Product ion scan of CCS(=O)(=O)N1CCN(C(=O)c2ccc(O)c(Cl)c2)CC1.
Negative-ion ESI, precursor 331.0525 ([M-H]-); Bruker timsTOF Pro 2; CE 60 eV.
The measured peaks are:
78.973 2
108.012 3
125.987 84
126.995 5
140.003 14
146.025 6
151.991 3
153.011 2
153.984 3
166.007 2
179.986 28
182.001 73
194.001 100
195.009 67
208.017 3
210.033 9
237.043 57
CCS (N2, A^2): 179.0
